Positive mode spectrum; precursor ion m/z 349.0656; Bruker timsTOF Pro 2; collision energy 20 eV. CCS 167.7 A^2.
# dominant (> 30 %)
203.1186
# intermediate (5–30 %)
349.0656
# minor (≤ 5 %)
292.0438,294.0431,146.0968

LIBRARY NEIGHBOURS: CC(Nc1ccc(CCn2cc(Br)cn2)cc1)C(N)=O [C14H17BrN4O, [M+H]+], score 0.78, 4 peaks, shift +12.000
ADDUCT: [M+H]+
NEUTRAL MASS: 348.0586
FORMULA: C15H17BrN4O
FRAGMENTS: 292.0438 C13H15BrN3+; 203.1186 C12H15N2O+
SMILES: O=C1NCCC1Nc1ccc(CCn2cc(Br)cn2)cc1
